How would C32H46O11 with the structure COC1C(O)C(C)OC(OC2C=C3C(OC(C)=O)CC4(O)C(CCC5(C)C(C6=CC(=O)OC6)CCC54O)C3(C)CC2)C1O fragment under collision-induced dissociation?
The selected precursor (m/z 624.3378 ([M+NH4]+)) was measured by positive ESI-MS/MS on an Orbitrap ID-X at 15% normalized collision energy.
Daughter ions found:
**low abundance (≤ 5 %)** 87.0441; 607.3113; 351.1959
**less abundant (5–30 %)** 129.0548; 143.0707; 161.0813
**abundant (> 30 %)** 369.2067; 387.2176
